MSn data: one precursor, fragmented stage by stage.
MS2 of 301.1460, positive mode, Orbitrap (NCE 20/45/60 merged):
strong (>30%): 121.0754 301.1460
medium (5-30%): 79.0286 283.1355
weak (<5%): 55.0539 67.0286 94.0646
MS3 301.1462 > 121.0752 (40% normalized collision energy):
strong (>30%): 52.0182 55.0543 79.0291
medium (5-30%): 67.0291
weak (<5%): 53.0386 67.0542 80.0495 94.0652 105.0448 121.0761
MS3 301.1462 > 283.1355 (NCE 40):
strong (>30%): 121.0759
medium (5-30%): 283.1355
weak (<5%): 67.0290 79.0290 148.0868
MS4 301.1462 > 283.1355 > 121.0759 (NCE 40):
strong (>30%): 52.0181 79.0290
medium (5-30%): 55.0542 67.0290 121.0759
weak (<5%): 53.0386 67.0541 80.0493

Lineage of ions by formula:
C16H18FN4O+ -(H2O)-> C16H16FN4+
{"adduct": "[M+H]+", "formula": "C16H17FN4O", "smiles": "Cc1ccc(NC(=O)c2cc(N3CCCC3)ncn2)cc1F", "name": "N-(3-fluoro-4-methylphenyl)-6-(pyrrolidin-1-yl)pyrimidine-4-carboxamide"}
